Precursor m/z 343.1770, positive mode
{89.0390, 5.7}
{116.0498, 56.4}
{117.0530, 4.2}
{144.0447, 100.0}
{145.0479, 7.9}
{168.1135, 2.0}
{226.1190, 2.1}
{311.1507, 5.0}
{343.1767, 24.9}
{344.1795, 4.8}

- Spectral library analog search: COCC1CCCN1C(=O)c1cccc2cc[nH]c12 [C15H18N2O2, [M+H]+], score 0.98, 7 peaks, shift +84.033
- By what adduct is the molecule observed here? [M+H]+
- Composition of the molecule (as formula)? C18H22N4O3
- What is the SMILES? COCCN1C(=O)NC2CN(C(=O)c3cccc4cc[nH]c34)CCC21
- Instrument: Bruker timsTOF Pro 2
- CE: stepped 20/40/60 eV
- Collision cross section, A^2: 170.9
